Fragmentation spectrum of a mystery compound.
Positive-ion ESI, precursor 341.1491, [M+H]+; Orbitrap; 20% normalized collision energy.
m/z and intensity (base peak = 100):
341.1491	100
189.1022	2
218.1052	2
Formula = C19H20N2O4
Smiles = COc1cc(N)c(-c2ccc3cc(OC)c(OC)cc3n2)cc1OC
Name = 2-(6,7-dimethoxy-2-quinolinyl)-4,5-dimethoxyphenylamine
